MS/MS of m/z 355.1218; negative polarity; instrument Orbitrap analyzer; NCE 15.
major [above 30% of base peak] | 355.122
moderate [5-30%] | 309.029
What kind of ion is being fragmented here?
[M+Cl]-
Mass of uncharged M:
320.1525
Chemical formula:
C20H20N2O2
